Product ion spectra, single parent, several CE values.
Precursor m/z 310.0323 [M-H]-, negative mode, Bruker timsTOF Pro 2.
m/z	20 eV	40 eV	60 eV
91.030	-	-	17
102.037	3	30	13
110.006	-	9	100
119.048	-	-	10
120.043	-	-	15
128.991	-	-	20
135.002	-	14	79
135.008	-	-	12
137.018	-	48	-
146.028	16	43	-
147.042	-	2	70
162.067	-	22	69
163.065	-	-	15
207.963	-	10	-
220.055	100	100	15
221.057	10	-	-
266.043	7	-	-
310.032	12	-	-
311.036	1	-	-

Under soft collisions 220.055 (C10H10N3OS-) leads; under hard collisions 110.006 (C5H4NS-) leads.
1. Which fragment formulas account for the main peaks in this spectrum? 220.055 C10H10N3OS-; 146.028 C5H8NO2S-; 137.018 C6H5N2S-; 135.002 C6H3N2S-; 110.006 C5H4NS-; 102.037 C4H8NS-
2. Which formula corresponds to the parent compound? C12H13N3O3S2
3. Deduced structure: O=C(Cc1cn2ccsc2n1)NC1(C(=O)O)CCSC1
